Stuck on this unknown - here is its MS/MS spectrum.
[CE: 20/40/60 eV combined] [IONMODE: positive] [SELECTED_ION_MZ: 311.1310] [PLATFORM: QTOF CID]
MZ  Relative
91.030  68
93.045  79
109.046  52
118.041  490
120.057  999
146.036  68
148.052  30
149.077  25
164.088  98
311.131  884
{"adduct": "[M+H]+", "formula": "C17H15FN4O", "smiles": "O=C(c1nccn2ccnc12)N1CCC(c2ccccc2F)C1"}
